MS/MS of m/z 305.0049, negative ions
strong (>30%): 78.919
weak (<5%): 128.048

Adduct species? [M-H]-. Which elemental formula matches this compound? C12H11BrN4O. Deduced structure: O=C(NC1(c2cccc(Br)c2)CC1)c1c[nH]nn1. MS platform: Bruker timsTOF Pro 2. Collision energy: 60 eV. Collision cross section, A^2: 167.9.
